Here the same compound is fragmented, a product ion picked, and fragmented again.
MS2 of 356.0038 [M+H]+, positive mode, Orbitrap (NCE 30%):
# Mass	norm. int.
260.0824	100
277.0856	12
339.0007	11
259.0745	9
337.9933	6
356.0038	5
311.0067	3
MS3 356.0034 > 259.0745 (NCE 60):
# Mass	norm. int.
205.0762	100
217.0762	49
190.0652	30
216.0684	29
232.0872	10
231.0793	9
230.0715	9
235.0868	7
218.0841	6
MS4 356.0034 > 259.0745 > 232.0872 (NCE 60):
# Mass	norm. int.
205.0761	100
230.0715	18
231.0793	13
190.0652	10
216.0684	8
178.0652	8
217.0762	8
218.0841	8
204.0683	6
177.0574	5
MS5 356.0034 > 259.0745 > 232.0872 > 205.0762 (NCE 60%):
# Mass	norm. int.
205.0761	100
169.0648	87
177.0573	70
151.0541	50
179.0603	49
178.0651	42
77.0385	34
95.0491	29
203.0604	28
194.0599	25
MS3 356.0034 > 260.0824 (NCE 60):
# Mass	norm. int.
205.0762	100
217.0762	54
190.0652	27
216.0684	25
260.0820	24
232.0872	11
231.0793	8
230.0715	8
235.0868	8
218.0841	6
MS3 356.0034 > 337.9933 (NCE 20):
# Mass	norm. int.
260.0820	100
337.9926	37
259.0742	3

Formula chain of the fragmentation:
C16H11BrN3O2+ -(BrH2O)-> C16H9N3O+
C16H11BrN3O2+ -(BrHO)-> C16H10N3O+
C16H11BrN3O2+ -(H2O)-> C16H9BrN3O+
Molecular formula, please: C16H10BrN3O2
So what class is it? Organoheterocyclic compounds > Indoles and derivatives > Hydroxyindoles
Give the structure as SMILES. O=Nc1c(-c2c(O)[nH]c3cc(Br)ccc23)[nH]c2ccccc12
